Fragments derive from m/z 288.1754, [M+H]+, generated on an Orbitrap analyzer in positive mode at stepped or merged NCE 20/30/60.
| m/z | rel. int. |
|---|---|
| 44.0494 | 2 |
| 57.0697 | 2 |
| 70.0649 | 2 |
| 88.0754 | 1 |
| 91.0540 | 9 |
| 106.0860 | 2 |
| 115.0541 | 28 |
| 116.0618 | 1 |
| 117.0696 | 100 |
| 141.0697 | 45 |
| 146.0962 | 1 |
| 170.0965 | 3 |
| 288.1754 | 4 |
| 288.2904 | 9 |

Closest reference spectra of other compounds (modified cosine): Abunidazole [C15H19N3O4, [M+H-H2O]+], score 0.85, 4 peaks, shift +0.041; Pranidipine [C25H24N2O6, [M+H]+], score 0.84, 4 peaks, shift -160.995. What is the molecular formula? C21H21N. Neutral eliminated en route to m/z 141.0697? C10H13N. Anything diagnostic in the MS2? 91.0540 = benzyl/tropylium. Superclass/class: Naphthalenes. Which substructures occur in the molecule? tertiary amine; benzene ring. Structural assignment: c1cc(CN(C)CC=Cc2ccccc2)c2ccccc2c1. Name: Naftifine.
